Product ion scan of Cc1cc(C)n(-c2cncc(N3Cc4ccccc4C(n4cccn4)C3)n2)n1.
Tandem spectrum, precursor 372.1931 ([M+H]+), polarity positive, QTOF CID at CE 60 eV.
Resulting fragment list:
[95.061, 25]; [103.055, 21]; [115.055, 100]; [116.060, 57]; [127.055, 26]; [130.066, 88]; [142.066, 25]; [154.066, 70]; [181.077, 63]; [207.079, 42]; [208.087, 42]
Ion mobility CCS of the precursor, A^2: 183.1
